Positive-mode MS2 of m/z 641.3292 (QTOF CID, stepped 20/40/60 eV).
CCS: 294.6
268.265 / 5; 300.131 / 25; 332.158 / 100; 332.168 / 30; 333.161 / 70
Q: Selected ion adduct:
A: [2M+Na]+
Q: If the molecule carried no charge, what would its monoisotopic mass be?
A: 309.1689
Q: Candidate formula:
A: C15H23N3O4
Q: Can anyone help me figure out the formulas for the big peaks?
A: 332.158 C15H23N3NaO4+
